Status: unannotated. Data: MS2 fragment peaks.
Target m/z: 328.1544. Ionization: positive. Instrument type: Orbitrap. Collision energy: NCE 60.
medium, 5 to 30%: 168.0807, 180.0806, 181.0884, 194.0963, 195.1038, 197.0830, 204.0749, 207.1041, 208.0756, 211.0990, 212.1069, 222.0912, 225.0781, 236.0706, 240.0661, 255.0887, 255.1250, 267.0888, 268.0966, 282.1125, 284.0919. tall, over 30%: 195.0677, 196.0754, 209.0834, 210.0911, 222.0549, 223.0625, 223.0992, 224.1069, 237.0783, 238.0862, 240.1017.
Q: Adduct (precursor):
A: [M+H]+
Q: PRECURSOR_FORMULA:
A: C19H22NO4+
Q: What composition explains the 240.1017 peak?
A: C15H14NO2+
Q: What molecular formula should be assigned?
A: C19H21NO4
Q: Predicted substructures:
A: ester; alcohol; methoxy; benzene ring; indole
Q: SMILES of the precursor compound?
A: CCOC(=O)c1c(C)n(CCO)c2c1cc(OC)c1ccccc12
